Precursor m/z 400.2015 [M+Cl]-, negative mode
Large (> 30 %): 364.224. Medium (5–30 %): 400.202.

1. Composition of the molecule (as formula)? C19H31N3O4
2. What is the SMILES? CC1CC(C)(C)CC2(C1)NC(=O)N(CC(=O)NC(C)(CO)C1CC1)C2=O
3. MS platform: Orbitrap ID-X
4. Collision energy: NCE 15
